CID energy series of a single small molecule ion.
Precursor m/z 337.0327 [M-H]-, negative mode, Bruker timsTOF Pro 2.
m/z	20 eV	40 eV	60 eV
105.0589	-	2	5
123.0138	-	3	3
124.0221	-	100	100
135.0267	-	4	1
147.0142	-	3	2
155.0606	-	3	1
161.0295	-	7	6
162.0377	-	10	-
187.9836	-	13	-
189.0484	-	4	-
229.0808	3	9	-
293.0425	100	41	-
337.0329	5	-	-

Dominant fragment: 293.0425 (C13H13N2O2S2-) at low energy, 124.0221 (C6H6NS-) at high energy.
{"formula": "C14H14N2O4S2", "smiles": "O=C(O)Cc1cccc(NS(=O)(=O)c2cnc(C3CC3)s2)c1"}
